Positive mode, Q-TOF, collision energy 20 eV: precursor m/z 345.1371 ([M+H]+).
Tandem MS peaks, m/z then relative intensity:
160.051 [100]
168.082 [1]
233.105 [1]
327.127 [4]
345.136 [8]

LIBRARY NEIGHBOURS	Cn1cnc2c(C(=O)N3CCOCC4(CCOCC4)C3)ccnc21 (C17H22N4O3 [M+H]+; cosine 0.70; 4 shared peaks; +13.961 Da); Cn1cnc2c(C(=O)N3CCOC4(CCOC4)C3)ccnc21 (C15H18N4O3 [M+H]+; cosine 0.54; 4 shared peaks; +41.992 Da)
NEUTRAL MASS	344.1285
CANDIDATE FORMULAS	C18H26Cl2O2 (-3.4 ppm), C17H17FN4O3 (+3.9 ppm), C16H22ClF5 (-9.3 ppm); 74 CHNOPSFCl formulas within 10 ppm
FORMULA	C17H17FN4O3
FRAGMENTS	327.127 C17H16FN4O2+; 160.051 C8H6N3O+
SMILES	Cc1nn2cccnc2c1C(=O)NCC(O)COc1cccc(F)c1
